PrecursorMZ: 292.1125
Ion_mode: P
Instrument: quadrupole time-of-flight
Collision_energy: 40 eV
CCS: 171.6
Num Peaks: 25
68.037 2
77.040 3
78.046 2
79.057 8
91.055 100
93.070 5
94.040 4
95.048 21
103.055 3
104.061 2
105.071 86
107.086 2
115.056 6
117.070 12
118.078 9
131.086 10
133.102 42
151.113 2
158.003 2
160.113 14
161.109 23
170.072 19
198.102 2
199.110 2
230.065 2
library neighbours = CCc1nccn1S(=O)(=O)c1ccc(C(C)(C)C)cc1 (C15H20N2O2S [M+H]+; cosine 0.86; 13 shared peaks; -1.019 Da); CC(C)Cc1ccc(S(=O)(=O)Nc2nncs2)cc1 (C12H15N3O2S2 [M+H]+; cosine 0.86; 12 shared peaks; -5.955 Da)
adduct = [M+H]+
formula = C14H17N3O2S
diagnostic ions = 91.055 = benzyl/tropylium; 77.040 = phenyl
rdbe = 8
groups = sulfonamide, benzene ring
smiles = CCC(C)c1ccc(S(=O)(=O)Nc2cnccn2)cc1
